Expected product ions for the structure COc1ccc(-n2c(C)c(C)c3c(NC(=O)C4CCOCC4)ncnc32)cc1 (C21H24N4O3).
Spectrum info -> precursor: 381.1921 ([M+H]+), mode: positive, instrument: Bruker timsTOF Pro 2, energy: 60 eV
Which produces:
strong (>30%): 161.083 [C8H9N4+] 209.095 225.111 [C13H13N4+] 226.121 237.090 252.114 [C15H14N3O+] 254.117 269.140 [C15H17N4O+]
medium (5-30%): 194.072 199.098 [C11H11N4+] 208.087 [C13H10N3+] 222.067
Ion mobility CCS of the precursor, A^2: 197.2
